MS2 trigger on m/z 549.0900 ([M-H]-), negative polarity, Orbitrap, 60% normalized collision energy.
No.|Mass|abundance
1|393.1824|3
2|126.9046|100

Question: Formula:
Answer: C25H23IN6O
Question: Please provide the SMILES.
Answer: CN1CCN(c2ccc3nc(-c4ccc5nc(-c6ccc(O)c(I)c6)[nH]c5c4)[nH]c3c2)CC1
